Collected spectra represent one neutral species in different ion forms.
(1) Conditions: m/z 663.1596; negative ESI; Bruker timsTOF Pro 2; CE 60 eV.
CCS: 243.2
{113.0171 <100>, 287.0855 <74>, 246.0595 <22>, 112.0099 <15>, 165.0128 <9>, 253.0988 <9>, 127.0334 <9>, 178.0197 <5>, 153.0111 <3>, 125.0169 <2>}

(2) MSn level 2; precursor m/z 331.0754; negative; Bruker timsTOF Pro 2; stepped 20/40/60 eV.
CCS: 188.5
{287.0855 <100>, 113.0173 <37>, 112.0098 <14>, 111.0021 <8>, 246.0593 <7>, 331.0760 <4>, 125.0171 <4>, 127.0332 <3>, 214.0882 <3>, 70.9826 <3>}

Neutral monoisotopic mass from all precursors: 332.0834 from 663.1596 as [2M-H]-; 332.0827 from 331.0754 as [M-H]-.
Best-fit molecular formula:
C16H16N2O4S
Label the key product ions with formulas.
from the [2M-H]- precursor, 165.0128 C7H5N2OS-; 127.0334 C5H7N2S-; 113.0171 C4H5N2S-; 112.0099 C4H4N2S-
Structure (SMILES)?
COc1ccccc1C1CC1C(=O)NCc1nc(C(=O)O)cs1
